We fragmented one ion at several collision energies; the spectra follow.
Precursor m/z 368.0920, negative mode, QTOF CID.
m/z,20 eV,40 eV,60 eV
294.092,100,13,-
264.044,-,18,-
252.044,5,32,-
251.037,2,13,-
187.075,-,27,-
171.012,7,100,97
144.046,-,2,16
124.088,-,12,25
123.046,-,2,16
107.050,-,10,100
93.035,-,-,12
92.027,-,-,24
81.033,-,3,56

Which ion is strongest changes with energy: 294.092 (C13H16N3O3S-) at the low end, 107.050 (C7H7O-) at the high end.
1. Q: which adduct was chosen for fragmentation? [M-H]-
2. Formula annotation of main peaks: 294.092 C13H16N3O3S-, 264.044 C11H10N3O3S-, 252.044 C10H10N3O3S-, 171.012 C7H7O3S-, 124.088 C6H10N3-, 123.046 C7H7O2-, 107.050 C7H7O-
3. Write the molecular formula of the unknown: C15H19N3O6S
4. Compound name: 2,3-dimethoxy-5-{[1-(propan-2-yl)-1H-pyrazol-3-yl]sulfamoyl}benzoic acid
5. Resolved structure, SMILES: COc1cc(S(=O)(=O)Nc2ccn(C(C)C)n2)cc(C(=O)O)c1OC
